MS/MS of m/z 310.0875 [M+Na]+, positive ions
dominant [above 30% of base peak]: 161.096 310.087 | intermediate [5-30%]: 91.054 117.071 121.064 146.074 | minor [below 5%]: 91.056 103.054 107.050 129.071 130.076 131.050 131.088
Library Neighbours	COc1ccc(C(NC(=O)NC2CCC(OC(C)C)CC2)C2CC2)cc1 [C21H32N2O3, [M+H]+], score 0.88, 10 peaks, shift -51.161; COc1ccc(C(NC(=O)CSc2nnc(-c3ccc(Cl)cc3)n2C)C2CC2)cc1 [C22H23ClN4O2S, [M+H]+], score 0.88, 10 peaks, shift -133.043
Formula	C16H17NO2S
Precursor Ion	C16H17NNaO2S+
Smiles	COc1ccc(C(NC(=O)c2cccs2)C2CC2)cc1
Instrument	Bruker timsTOF Pro 2
Collision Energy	20/40/60 eV combined
Ccs	175.2
